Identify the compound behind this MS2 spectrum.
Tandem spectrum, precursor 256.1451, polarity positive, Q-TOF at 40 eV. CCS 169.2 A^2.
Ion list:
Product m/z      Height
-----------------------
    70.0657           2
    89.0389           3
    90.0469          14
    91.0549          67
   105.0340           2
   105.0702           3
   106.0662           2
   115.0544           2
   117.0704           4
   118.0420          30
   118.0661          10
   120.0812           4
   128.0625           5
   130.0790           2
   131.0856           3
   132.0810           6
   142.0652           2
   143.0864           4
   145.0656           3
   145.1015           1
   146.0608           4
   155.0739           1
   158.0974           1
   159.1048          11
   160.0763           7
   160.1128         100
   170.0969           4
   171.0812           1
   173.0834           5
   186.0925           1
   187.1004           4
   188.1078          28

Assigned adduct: [M+H]+. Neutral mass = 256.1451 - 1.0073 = 255.1378 Da.
10 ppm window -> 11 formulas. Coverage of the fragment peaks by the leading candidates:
C7H19ClFN7 +1.5 ppm, 56%
C12H18FN3O2 -1.9 ppm, 77%
C15H17N3O +2.6 ppm, 95%
C13H22NO2P -3.9 ppm, 77%
C8H14FN9 +8.6 ppm, 71%
We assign C15H17N3O, which fits the MS/MS peaks best (+2.6 ppm; RDBE = 9).
Subformula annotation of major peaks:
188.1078 C12H14NO+, loss of C3H4N2
173.0834 C11H11NO+, loss of C4H7N2
160.1128 C11H14N+, loss of C4H4N2O
160.0763 C10H10NO+, loss of C5H8N2
159.1048 C11H13N+, loss of C4H5N2O
132.0810 C9H10N+, loss of C6H8N2O
118.0661 C8H8N+, loss of C7H10N2O
91.0549 C7H7+, loss of C8H11N3O; benzyl/tropylium
90.0469 C7H6+, loss of C8H12N3O
Annotation: O=C(c1ccc(Cn2ccnc2)cc1)N1CCCC1, C15H17N3O
